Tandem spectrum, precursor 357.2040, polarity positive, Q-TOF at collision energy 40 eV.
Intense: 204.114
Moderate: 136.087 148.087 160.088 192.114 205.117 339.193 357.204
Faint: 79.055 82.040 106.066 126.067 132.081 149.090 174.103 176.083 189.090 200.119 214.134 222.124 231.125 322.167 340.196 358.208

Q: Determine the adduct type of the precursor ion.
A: [M+H]+
Q: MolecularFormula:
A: C18H24N6O2
Q: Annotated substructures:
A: alcohol, aniline nitrogen, pyrimidine
Q: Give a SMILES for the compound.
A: OC1CC(c2nnc3n2CCOC3)CC1CNc1ncnc2c1CCC2
